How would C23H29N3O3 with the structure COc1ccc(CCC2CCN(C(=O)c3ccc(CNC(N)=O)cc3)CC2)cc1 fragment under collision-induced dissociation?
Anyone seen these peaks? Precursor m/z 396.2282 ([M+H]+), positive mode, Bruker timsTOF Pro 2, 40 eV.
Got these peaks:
Big peaks [> 30 %]: m/z 160.0400 [C9H6NO2+],91.0549 [C7H7+],336.1966 [C22H26NO2+],379.2024 [C23H27N2O3+],308.2017 [C21H26NO+],177.0664 [C9H9N2O2+],121.0652 [C8H9O+],218.1543 [C14H20NO+]
Mid-size peaks [5–30 %]: m/z 119.0497 [C8H7O+],105.0703 [C8H9+],133.0654 [C9H9O+],105.0341 [C7H5O+],324.1963 [C21H26NO2+],132.0448 [C8H6NO+],203.1344,225.0913
Small peaks [≤ 5 %]: m/z 396.2291 [C23H30N3O3+],147.0813 [C10H11O+],89.0393 [C7H5+]
Collision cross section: 208.8
